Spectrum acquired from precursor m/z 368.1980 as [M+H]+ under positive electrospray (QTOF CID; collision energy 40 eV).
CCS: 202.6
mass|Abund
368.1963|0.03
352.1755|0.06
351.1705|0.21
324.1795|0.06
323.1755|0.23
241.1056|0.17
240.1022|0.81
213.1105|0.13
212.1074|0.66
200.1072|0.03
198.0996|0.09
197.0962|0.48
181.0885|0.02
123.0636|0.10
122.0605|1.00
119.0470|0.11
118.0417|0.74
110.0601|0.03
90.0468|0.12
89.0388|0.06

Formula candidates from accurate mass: C18H26FN3O4 (0.0 ppm), C15H31Cl2N5O (+0.4 ppm), C21H25N3O3 (+3.1 ppm), C18H27ClFN5 (-8.7 ppm), C19H24F3N3O (+9.7 ppm); 47 CHNOPSFCl formulas within 10 ppm. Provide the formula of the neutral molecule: C21H25N3O3. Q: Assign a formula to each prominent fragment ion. 240.1022 C15H14NO2+, 212.1074 C14H14NO+, 122.0605 C7H8NO+. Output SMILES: COc1ccc(NC(=O)c2ccc(CN3CCCC(C(N)=O)C3)cc2)cc1.
